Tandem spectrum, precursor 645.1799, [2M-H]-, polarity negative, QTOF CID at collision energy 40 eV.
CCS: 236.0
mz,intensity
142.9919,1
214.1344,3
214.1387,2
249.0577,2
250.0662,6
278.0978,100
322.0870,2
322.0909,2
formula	C14H17N3O4S
rdbe	8
smiles	CCn1cc(S(=O)(=O)Nc2cccc(CC(=O)O)c2)nc1C
name	2-[3-(1-ethyl-2-methyl-1H-imidazole-4-sulfonamido)phenyl]acetic acid
